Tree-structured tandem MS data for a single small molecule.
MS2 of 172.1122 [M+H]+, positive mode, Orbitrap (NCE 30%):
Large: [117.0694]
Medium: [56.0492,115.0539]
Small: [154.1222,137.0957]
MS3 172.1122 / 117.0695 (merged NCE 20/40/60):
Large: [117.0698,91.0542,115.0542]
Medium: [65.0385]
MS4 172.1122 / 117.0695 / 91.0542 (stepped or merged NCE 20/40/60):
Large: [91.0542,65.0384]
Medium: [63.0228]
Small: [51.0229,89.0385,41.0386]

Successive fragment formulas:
C12H14N+, minus C3H5N gives C9H9+, minus C2H2 gives C7H7+
Formula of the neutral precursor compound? C12H13N. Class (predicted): Benzenoids / Indanes. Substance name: rasagiline. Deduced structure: C#CCNC1CCc2ccccc21.
